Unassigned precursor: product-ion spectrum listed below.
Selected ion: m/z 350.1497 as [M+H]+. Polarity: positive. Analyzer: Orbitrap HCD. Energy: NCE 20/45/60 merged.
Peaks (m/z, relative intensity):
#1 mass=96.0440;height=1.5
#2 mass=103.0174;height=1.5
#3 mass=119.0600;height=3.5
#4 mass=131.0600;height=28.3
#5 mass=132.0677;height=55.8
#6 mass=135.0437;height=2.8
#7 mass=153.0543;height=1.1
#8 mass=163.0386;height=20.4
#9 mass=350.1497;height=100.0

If [M+H]+ is correct, the neutral compound is 350.1497 - 1.0073 = 349.1424 Da.
29 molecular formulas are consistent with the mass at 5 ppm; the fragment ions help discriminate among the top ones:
C10H17F2N9O3 +0.5 ppm, 100%
C20H19N3O3 -0.6 ppm, 100%
C11H21FN7O3P -0.9 ppm, 100%
C17H20FN3O4 -3.9 ppm, 100%
Result: C20H19N3O3 (-0.6 ppm, RDBE 13). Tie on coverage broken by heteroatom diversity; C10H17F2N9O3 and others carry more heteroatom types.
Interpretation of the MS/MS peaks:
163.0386 C9H7O3+, loss of C11H13N3
132.0677 C8H8N2+, loss of C12H12NO3
131.0600 C8H7N2+, loss of C12H13NO3
119.0600 C7H7N2+, loss of C13H13NO3
Likely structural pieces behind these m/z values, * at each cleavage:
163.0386 *C(=O)c1ccc(C(=O)OC)cc1
132.0677 *Cc1cnc2ccccn12
131.0600 *Cc1cnc2ccccn12
119.0600 *c1cnc2ccccn12
In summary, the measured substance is COC(=O)c1ccc(C(=O)N(Cc2cnc3ccccn23)C2CC2)cc1, of composition C20H19N3O3.
